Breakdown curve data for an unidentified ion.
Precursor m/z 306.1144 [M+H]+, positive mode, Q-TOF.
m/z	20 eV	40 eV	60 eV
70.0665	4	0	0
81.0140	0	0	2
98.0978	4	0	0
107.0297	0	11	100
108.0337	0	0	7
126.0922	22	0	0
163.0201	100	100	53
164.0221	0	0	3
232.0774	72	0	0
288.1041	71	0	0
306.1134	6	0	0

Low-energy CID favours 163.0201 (C9H4FO2+), whereas high-energy CID favours 107.0297 (C7H4F+).
Which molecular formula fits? C16H16FNO4. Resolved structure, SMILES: c1c(C(=O)N(CC(C)C(=O)O)C2CC2)oc2ccc(F)cc12. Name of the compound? 3-[N-cyclopropyl-1-(5-fluoro-1-benzofuran-2-yl)formamido]-2-methylpropanoic acid.
